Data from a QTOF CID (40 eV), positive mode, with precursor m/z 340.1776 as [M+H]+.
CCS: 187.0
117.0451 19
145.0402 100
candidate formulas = C15H22FN5O3 (-1.0 ppm), C18H21N5O2 (+2.4 ppm), C14H29NO6S (-3.6 ppm), C15H25ClF3N3 (+4.2 ppm); 33 CHNOPSFCl formulas within 10 ppm
formula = C18H21N5O2
precursor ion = C18H22N5O2+
fragments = 145.0402 C8H5N2O+; 117.0451 C7H5N2+
rdbe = 11
groups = amide, methoxy, benzene ring, pyrrolidine, imidazole, pyrazole
smiles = C1(c2cnn(C)c2)CN(C(=O)c2ccc3[nH]cnc3c2)CC1COC
name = 5-[(3S,4R)-3-(methoxymethyl)-4-(1-methyl-1H-pyrazol-4-yl)pyrrolidine-1-carbonyl]-1H-1,3-benzodiazole
